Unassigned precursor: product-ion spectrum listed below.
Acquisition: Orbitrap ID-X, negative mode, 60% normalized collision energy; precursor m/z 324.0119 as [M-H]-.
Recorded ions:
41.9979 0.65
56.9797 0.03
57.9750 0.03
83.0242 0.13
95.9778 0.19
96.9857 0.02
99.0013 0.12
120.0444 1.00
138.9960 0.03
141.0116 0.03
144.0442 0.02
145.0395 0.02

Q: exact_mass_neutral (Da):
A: 325.0191
Q: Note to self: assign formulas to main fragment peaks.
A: 41.9979 CNO-
Q: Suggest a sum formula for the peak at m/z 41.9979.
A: CNO-
Q: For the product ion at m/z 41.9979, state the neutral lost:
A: C11H10N2O3S2
Q: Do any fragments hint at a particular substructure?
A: 41.9979 = cyanate
Q: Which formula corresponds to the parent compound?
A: C12H11N3O4S2
Q: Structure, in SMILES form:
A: CC(=O)Nc1ncc(S(=O)(=O)NC(=O)c2ccccc2)s1
